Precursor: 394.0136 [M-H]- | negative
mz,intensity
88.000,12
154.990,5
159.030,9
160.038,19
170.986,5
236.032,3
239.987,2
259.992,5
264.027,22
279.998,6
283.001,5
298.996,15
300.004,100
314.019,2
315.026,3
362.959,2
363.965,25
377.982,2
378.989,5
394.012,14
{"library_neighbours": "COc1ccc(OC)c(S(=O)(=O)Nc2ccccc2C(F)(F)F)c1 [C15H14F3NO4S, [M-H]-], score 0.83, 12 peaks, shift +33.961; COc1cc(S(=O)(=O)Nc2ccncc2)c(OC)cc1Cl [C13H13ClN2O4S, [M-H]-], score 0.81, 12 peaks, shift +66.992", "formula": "C15H13ClF3NO4S", "smiles": "COc1cc(S(=O)(=O)Nc2ccccc2C(F)(F)F)c(OC)cc1Cl", "instrument": "Bruker timsTOF Pro 2", "collision_energy": "40 eV", "ccs": "177.0"}
